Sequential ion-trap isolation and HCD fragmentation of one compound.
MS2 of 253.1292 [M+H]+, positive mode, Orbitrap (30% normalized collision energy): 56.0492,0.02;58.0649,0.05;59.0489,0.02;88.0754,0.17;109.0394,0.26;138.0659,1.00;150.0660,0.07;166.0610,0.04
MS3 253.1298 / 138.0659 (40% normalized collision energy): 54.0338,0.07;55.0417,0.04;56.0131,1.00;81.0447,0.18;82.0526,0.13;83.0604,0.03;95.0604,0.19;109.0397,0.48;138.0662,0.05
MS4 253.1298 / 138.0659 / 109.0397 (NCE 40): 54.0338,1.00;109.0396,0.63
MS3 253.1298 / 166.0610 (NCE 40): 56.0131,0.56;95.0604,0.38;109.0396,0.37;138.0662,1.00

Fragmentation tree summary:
C11H17N4O3+, minus C5H9NO2 gives C6H8N3O+, minus CH3N gives C5H5N2O+
C11H17N4O3+, minus C4H9NO gives C7H8N3O2+
FORMULA: C11H16N4O3
SMILES: COCCN1CN(C(=O)c2ccnn2C)CC1=O
